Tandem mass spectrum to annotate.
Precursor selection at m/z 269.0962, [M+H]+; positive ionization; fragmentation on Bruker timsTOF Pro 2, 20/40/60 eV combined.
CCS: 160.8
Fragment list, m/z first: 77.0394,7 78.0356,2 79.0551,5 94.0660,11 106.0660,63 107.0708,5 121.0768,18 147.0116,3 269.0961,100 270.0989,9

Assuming [M+H]+, subtracting the adduct gives 269.0962 - 1.0073 = 268.0889 Da for the neutral.
Mass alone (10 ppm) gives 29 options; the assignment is C12H16N2O3S, error +2.8 ppm, RDBE 6.
Key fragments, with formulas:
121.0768 C7H9N2+, loss of C5H8O3S
106.0660 C7H8N+, loss of C5H9NO3S
94.0660 C6H8N+, loss of C6H9NO3S
77.0394 C6H5+, loss of C6H12N2O3S
Matched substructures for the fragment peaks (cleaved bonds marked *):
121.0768 *NCc1cnccc1C
106.0660 *Cc1cnccc1C
94.0660 *c1cnccc1C
Candidate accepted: Cc1ccncc1CNC(=O)C1(S(C)(=O)=O)CC1, C12H16N2O3S.
